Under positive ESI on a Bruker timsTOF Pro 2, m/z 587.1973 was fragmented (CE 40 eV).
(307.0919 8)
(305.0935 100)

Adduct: [2M+Na]+
Formula: C13H18N2O3S
